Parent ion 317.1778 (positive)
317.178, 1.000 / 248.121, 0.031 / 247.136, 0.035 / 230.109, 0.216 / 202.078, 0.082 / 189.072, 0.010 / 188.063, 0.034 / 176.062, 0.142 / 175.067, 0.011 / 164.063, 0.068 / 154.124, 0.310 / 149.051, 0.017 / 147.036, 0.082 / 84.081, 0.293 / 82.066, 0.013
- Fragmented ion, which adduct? [M+H]+
- What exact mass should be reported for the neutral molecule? 316.1699
- Best-fit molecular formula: C17H21FN4O
- Product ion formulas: 247.136 C13H16FN4+; 230.109 C13H13FN3+; 202.078 C11H9FN3+; 176.062 C9H7FN3+; 164.063 C8H7FN3+; 154.124 C9H16NO+; 147.036 C8H4FN2+; 84.081 C5H10N+
- Structure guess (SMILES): CCCC(=O)NC1CCCN(c2ncnc3ccc(F)cc23)C1
- Title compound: N-[1-(6-fluoroquinazolin-4-yl)piperidin-3-yl]butanamide
- Instrument: Bruker timsTOF Pro 2
- CE: 20/40/60 eV combined
- Collision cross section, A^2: 173.8
